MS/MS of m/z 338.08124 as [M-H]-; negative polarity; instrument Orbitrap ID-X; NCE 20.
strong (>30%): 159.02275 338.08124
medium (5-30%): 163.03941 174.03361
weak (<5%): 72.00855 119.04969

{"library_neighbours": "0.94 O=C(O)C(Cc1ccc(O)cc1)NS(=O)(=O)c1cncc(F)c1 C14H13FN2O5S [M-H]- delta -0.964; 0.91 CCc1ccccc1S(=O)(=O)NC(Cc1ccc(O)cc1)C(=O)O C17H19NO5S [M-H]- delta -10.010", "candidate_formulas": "C17H14ClN5O (-0.5 ppm), C14H17N3O5S (-1.1 ppm), C11H15F2N3O7 (+2.1 ppm), C14H14F5NO3 (-2.6 ppm); 43 CHNOPSFCl formulas within 5 ppm", "formula": "C14H17N3O5S", "fragments": "174.03361 C5H8N3O2S-, 163.03941 C9H7O3-, 159.02275 C5H7N2O2S-, 119.04969 C8H7O-", "smiles": "Cc1c(S(=O)(=O)NC(Cc2ccc(O)cc2)C(=O)O)cnn1C"}
